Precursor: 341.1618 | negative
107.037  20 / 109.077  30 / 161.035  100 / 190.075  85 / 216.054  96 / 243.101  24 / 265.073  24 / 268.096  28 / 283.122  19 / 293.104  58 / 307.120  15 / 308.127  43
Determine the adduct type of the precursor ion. [M-H]-
Predicted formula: C18H22N4O3
Can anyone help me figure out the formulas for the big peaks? 308.127 C17H16N4O2-; 293.104 C16H13N4O2-; 283.122 C15H15N4O2-; 265.073 C14H9N4O2-; 216.054 C11H8N2O3-; 190.075 C10H10N2O2-; 161.035 C8H5N2O2-; 109.077 C6H9N2-
Connectivity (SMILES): COc1ccc(NC(=O)c2cc(C(C)C)[nH]n2)c(C(=O)NC2CC2)c1
Instrument: Bruker timsTOF Pro 2
Which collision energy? 40 eV
CCS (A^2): 187.5
